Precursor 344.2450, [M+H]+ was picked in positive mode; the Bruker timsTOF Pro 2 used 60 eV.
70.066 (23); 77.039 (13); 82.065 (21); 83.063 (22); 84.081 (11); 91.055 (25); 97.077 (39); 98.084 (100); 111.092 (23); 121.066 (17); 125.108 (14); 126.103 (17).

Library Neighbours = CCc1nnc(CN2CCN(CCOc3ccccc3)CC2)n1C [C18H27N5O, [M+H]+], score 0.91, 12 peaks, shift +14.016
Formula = C19H29N5O
Fragments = 126.103 C6H12N3+, 121.066 C8H9O+, 111.092 C6H11N2+, 98.084 C5H10N2+, 97.077 C5H9N2+, 91.055 C7H7+, 82.065 C5H8N+, 70.066 C4H8N+
Smiles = CC(C)c1nnc(CN2CCN(CCOc3ccccc3)CC2)n1C
